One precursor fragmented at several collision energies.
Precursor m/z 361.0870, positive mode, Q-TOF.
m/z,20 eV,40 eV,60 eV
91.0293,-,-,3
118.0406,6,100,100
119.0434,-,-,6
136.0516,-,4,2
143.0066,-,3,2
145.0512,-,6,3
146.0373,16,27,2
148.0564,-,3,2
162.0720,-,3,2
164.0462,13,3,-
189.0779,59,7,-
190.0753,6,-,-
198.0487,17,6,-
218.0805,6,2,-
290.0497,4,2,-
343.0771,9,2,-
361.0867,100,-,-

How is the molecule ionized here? [M+H]+. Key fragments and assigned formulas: 198.0487 C10H10ClFN+. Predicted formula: C17H14ClFN4O2. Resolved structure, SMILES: c1(Cl)cc(F)ccc1C1CN(C(=O)c2ccc3nc[nH]c3n2)CCO1. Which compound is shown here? 2-(2-chloro-4-fluorophenyl)-4-{3H-imidazo[4,5-b]pyridine-5-carbonyl}morpholine.
